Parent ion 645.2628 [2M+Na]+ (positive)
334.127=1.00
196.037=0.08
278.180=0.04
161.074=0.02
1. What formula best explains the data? C16H17N5O2
2. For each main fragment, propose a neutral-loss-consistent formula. 334.127 C16H17N5NaO2+, 196.037 C10H7NNaO2+
3. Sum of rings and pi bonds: 11
4. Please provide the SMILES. Cn1c(NC(=O)CN2Cc3ccccc3C2=O)nnc1C1CC1
5. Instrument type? Bruker timsTOF Pro 2
6. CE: 40 eV
7. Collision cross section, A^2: 251.4
